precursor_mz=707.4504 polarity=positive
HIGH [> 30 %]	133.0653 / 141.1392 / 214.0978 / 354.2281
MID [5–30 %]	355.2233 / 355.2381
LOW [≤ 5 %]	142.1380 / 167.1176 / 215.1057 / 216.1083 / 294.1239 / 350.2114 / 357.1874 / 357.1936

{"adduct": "[2M+H]+", "formula": "C20H27N5O", "fragments": "354.2281 C20H28N5O+, 214.0978 C12H12N3O+, 141.1392 C8H17N2+", "smiles": "c1(NC(=O)N2CC3CCCN3CC2C)c(C)nn(-c2ccccc2)c1C", "name": "N-(3,5-dimethyl-1-phenyl-1H-pyrazol-4-yl)-3-methyl-octahydropyrrolo[1,2-a]pyrazine-2-carboxamide", "instrument": "Bruker timsTOF Pro 2", "collision_energy": "40 eV", "ccs": "272.5"}
